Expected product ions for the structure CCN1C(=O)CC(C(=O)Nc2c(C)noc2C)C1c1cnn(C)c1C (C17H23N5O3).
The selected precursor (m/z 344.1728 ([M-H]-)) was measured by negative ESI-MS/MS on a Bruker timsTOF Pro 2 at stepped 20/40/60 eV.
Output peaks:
123.038,0.03 138.043,0.16 139.050,1.00 177.106,0.66 [C10H13N2O-] 199.172,0.03 307.170,0.03 344.173,0.55
CCS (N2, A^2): 204.2
